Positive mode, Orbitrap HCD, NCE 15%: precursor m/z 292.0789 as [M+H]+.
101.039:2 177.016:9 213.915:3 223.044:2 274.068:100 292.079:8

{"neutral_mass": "291.0718", "formula": "C12H12F3NO4", "neutral_losses": "H2O (water) to 274.068", "smiles": "Cc1occ(C(F)(F)F)c1C(=O)NCC1(C(=O)O)CC1"}
